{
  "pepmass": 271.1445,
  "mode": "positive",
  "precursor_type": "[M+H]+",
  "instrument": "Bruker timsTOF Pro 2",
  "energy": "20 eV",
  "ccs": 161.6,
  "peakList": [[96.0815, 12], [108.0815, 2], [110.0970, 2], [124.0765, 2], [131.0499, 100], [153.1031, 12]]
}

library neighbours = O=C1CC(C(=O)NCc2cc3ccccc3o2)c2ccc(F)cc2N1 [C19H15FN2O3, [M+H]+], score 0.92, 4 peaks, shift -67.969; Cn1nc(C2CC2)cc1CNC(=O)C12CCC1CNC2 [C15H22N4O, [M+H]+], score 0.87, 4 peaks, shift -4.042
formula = C16H18N2O2
precursor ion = C16H19N2O2+
rdbe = 9
name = N-[(1-benzofuran-4-yl)methyl]-2-cyano-2-ethylbutanamide
smiles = CCC(C#N)(CC)C(=O)NCc1cccc2occc12
